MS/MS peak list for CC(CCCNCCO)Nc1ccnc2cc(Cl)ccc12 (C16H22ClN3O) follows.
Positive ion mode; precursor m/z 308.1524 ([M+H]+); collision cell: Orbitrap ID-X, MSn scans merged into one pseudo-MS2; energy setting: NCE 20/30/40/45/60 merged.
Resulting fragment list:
Big peaks (30-100%):
179.0371 [C9H8ClN2+] 308.1526 [C16H23ClN3O+] 130.1227 [C7H16NO+] 247.0997 [C14H16ClN2+]
Mid-size peaks (5-30%):
144.0681 [C9H8N2+] 74.0600 [C3H8NO+] 69.0698 [C5H9+] 191.0370 [C10H8ClN2+] 56.0494 [C3H6N+] 112.1120 [C7H14N+] 117.0572 156.0680 [C10H8N2+] 41.0386 [C3H5+] 162.0105 [C9H5ClN+] 143.0603 [C9H7N2+] 129.0572 [C9H7N+]
Small peaks (0-5%):
45.0335 [C2H5O+] 205.0528 [C11H10ClN2+] 116.0494 44.0495 [C2H6N+]
